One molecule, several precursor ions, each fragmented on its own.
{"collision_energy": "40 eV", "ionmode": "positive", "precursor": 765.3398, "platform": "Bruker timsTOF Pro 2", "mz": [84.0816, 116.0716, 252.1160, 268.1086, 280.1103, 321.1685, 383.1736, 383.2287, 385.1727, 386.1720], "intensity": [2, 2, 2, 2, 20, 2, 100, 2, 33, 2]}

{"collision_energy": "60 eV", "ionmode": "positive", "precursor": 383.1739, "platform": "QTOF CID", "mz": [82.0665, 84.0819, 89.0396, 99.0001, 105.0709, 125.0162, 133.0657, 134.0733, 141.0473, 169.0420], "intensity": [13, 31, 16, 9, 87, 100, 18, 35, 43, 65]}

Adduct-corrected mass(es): 382.1663 from 765.3398 as [2M+H]+, 382.1666 from 383.1739 as [M+H]+.
Formula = C19H27ClN2O4
Fragments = from the [2M+H]+ precursor, 383.1736 C19H28ClN2O4+; 280.1103 C15H19ClNO2+
Smiles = CCN(CC(=O)O)C1CCN(C(=O)C(C)Oc2cc(C)ccc2Cl)CC1
